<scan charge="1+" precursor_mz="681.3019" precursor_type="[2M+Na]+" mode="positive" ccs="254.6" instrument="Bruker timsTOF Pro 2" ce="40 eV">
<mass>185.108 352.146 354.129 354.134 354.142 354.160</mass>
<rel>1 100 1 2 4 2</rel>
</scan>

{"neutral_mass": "329.1562", "formula": "C18H23N3OS", "rdbe": "9", "smiles": "Cc1csc(C(C)NC(=O)N(C)CC2(c3ccccc3)CC2)n1"}
